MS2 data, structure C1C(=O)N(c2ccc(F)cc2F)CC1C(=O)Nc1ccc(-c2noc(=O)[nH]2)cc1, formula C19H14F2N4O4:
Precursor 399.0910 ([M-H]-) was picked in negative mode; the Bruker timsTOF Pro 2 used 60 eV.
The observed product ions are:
|Mass|Abundance|Ion|
|---:|---:|---:|
|105.0462|18||
|118.0288|21|C7H4NO-|
|131.0488|43|C9H7O-|
|133.0404|100|C7H5N2O-|
|136.0204|71|C7H3FNO-|
|142.0294|8|C9H4NO-|
|156.0473|13||
|158.0356|24|C8H4N3O-|
|159.0194|17|C8H3N2O2-|
|162.0355|30|C9H5FNO-|
|176.0513|13|C10H7FNO-|
|185.0347|9||
|185.0584|8||
|186.0668|18|C10H8N3O-|
|187.0512|41||
|215.0465|21|C11H7N2O3-|
